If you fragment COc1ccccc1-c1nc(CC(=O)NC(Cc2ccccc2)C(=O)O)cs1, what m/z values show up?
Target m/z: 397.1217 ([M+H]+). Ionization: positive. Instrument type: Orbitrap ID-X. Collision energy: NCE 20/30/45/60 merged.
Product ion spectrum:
{44.979,4 70.995,27 103.054,2 107.049,3 120.081,7 134.060,17 160.076,2 204.048,100 232.043,19 250.053,12 351.117,13 397.122,34}
